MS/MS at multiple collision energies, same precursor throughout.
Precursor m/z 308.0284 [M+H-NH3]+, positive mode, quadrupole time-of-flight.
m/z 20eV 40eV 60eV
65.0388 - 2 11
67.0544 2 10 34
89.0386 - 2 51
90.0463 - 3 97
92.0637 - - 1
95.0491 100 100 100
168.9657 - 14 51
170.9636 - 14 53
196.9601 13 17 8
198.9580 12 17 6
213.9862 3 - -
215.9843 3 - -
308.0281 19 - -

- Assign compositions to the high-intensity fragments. 196.9601 C8H6BrO+, 168.9657 C7H6Br+, 95.0491 C6H7O+, 90.0463 C7H6+, 89.0386 C7H5+, 67.0544 C5H7+, 65.0388 C5H5+
- Give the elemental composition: C14H17BrN2O2
- Putative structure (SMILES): Cc1cc(Br)cc(C(=O)NC2CCCC2C(N)=O)c1
- What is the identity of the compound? 3-bromo-N-(2-carbamoylcyclopentyl)-5-methylbenzamide
